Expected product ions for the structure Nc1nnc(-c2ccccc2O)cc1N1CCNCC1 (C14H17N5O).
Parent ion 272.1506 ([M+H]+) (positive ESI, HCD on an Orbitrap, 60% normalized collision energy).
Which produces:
above 30% of base peak: 44.050 70.065 159.055 215.093 229.109 | 5-30%: 96.056 132.044 171.055 185.071 186.066 188.082 203.093 212.082 213.077 214.085 227.093
